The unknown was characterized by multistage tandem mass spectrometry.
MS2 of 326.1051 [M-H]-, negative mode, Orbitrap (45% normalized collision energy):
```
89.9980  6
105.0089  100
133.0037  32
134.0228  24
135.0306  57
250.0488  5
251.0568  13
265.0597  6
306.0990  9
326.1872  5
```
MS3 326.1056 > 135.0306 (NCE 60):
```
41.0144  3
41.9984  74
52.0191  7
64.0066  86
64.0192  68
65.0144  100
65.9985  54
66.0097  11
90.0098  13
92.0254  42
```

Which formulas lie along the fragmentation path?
C16H13FN5O2- -(C11H10FNO)-> C5H3N4O-
1. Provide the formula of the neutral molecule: C16H14FN5O2
2. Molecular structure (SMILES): O=C(c1[nH]nc2nc[nH]c(=O)c12)N(Cc1ccccc1F)C1CC1
